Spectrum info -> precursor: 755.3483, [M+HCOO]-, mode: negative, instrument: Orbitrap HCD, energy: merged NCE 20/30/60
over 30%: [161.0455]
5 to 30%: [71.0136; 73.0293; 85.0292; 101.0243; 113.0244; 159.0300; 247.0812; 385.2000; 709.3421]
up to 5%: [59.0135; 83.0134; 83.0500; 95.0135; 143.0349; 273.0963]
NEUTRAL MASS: 710.3514
PRECURSOR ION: C37H55O16-
FRAGMENTS: 385.2000 C23H29O5-, 161.0455 C6H9O5-, 71.0136 C3H3O2-
DIAGNOSTIC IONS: 113.0244 = hexuronic-acid or hexose ring fragment; 59.0135 = acetate or sugar cross-ring ion
FORMULA: C36H54O14
RDBE: 10
CLASS: Steroid lactones
NP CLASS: Terpenoids > Steroids
GROUPS: lactone; aldehyde; alcohol; methoxy; glycoside; steroid-type tetracycle
SMILES: COC1CC(OC2CCC3(C=O)C4CCC5(C)C(C6=CC(=O)OC6)CCC5(O)C4CCC3(O)C2)OC(C)C1OC1OC(CO)C(O)C(O)C1O
NAME: Strophanthin K
